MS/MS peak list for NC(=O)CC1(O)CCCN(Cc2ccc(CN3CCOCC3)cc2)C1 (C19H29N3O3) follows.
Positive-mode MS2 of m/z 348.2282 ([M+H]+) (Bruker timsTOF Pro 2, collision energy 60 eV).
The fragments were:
**Major** 91.0546,105.0704,117.0705
**Moderate** 98.0604,103.0551,104.0630,117.0577,118.0669,119.0862,132.0817,144.0812,190.1225
CCS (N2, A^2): 185.4
